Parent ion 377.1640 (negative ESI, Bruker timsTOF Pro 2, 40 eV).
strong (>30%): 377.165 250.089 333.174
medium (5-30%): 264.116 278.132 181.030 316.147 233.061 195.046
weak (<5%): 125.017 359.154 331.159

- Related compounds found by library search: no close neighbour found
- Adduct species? [M-H]-
- Formula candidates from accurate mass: C17H30O7S (+0.1 ppm), C20H27ClN2O3 (+0.7 ppm), C17H26F3N2O2P (+7.6 ppm); 84 CHNOPSFCl formulas within 10 ppm
- Formula: C20H27ClN2O3
- Candidate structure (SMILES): O=C(NC(c1cccc(Cl)c1)C1CCCCC1)C1CCC(C(=O)O)NC1
